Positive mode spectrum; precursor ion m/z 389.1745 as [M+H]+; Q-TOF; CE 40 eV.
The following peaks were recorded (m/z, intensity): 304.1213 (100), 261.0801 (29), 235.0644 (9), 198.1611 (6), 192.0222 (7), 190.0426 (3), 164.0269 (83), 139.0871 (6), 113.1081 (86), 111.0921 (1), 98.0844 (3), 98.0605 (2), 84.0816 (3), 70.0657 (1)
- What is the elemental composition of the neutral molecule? C20H25ClN4O2
- Output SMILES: CC(C(=O)NC1CC1)N1CCN(C(=O)Cc2c[nH]c3ccc(Cl)cc23)CC1
